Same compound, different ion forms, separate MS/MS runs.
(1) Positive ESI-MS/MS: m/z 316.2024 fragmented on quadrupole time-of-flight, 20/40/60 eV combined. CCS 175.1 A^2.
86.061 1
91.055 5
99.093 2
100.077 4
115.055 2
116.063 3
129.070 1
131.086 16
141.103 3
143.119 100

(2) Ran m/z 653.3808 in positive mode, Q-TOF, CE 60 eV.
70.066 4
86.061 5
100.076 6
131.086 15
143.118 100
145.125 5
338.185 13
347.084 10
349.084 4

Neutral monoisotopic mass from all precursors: 315.1951 from 316.2024 as [M+H]+; 315.1958 from 653.3808 as [2M+Na]+.
Candidate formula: C18H25N3O2. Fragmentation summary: from the [2M+Na]+ precursor, 338.185 C18H25N3NaO2+, 143.118 C7H15N2O+, 131.086 C10H11+, 100.076 C5H10NO+, 86.061 C4H8NO+. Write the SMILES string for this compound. O=C(NCc1ccc(C2CC2)cc1)N1CCN2CCOCC2C1. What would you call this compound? N-[(4-cyclopropylphenyl)methyl]-octahydropyrazino[2,1-c][1,4]oxazine-8-carboxamide.
